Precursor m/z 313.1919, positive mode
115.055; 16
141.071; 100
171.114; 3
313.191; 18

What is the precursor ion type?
[M+H]+
What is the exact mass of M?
312.1838
Formulas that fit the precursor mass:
C11H26ClFN6O (+1.8 ppm), C19H24N2O2 (+2.7 ppm), C11H29ClN6S (-5.3 ppm); 25 CHNOPSFCl formulas within 10 ppm
What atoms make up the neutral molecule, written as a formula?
C19H24N2O2
Identify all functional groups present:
carboxylic acid; tertiary amine; benzene ring; piperazine
What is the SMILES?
CCC(C(=O)O)N1CCN(Cc2cccc3ccccc23)CC1
MS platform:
Bruker timsTOF Pro 2
Energy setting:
20/40/60 eV combined
CCS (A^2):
176.3
